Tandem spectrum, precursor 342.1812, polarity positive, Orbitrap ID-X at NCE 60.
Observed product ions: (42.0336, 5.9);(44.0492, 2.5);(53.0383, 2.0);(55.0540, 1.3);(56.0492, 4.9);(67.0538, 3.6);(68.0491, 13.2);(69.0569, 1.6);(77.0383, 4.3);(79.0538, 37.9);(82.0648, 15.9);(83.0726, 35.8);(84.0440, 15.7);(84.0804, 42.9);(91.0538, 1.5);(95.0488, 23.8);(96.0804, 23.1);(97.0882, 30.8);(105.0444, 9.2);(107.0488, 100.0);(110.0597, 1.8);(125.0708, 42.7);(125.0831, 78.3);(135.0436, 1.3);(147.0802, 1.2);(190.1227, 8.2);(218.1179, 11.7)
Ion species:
[M+H]+
Formula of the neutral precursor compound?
C19H23N3O3
What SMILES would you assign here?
O(CC(=O)N1CCCC(Oc2cc(C)nc(C)n2)C1)c1ccccc1
